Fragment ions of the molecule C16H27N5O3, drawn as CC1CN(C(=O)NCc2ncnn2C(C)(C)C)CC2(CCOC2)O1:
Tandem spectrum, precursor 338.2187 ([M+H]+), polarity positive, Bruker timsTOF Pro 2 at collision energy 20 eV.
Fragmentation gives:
338.2201:14[C16H28N5O3+] 282.1566:100[C12H20N5O3+] 184.0974:2[C9H14NO3+] 181.1092:19[C8H13N4O+] 158.1182:36[C8H16NO2+] 125.0468:23[C4H5N4O+]
